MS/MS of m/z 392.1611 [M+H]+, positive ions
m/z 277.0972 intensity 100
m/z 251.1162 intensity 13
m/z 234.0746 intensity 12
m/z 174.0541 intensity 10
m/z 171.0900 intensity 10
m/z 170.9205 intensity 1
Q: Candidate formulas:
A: C17H24F3N3O2S (-0.8 ppm), C19H28ClF2NOS (-2.5 ppm), C19H25ClF3NO2 (+3.2 ppm), C15H29F3NO3PS (-5.0 ppm); 112 CHNOPSFCl formulas within 10 ppm
Q: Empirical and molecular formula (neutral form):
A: C17H24F3N3O2S
Q: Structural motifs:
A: tertiary amine, sulfonamide, pyridine, piperazine, trifluoromethyl
Q: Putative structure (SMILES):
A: CC1CCC(N2CCN(S(=O)(=O)c3ccc(C(F)(F)F)nc3)CC2)CC1
Q: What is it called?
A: 1-(4-methylcyclohexyl)-4-{[6-(trifluoromethyl)pyridin-3-yl]sulfonyl}piperazine
Q: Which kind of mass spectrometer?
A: Bruker timsTOF Pro 2
Q: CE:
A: 40 eV
Q: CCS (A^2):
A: 201.3
